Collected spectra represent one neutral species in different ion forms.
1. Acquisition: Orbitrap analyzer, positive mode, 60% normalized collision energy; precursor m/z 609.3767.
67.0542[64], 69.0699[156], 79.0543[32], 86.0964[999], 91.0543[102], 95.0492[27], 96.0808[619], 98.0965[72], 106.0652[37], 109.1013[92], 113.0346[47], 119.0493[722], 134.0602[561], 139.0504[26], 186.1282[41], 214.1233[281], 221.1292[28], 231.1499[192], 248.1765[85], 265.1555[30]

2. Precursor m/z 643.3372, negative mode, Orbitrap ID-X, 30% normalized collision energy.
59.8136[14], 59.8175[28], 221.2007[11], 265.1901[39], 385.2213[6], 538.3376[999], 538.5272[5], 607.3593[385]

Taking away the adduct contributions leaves 608.3694 from 609.3767 as [M+H]+; 608.3678 from 643.3372 as [M+Cl]-.
- Which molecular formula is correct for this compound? C33H48N6O5
- Assigned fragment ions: from the [M+Cl]- precursor, 607.3593 C33H47N6O5-; 538.3376 C30H44N5O4-
- Report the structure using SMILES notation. CCC(C)C(NC(=O)C(CC1CCCCC1)NC(=O)c1ccno1)C(=O)NCc1cccc(C(=O)N2CCC(CN)CC2)c1
